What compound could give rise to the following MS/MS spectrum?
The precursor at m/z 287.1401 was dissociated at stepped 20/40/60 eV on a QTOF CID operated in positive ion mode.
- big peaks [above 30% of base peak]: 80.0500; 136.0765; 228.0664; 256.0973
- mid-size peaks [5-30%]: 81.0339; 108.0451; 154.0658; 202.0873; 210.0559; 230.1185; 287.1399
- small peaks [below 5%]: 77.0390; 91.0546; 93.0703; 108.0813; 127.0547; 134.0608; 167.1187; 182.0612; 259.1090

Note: [M+H]+ assumed; M = 287.1401 - 1.0073 = 286.1328 Da.
Formula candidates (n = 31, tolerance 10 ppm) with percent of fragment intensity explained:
C16H18N2O3 +3.8 ppm, 98%
C14H20F2N2S +4.5 ppm, 56%
C11H19ClN6O +6.8 ppm, 97%
C10H19N6O2P +7.4 ppm, 87%
C9H15FN8O2 +9.2 ppm, 88%
Preferred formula C16H18N2O3 -- +3.8 ppm, RDBE 9, strongest fragment support.
Sub-formulas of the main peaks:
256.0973 C15H14NO3+, loss of methylamine (CH5N)
228.0664 C13H10NO3+, loss of C3H9N
136.0765 C8H10NO+, loss of C8H9NO2
108.0451 C6H6NO+, loss of C10H13NO2
80.0500 C5H6N+, loss of C11H13NO3
Structural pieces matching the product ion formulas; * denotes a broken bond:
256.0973 *C(=O)c1ccccc1OCc1cccc(OCC)n1
228.0664 *Oc1cccc(COc2ccccc2C(*)=O)n1
136.0765 *Cc1cccc(OCC)n1
80.0500 *c1cccc(*)n1
Note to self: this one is O(Cc1cccc(OCC)n1)c1ccccc1C(=O)NC, C16H18N2O3.
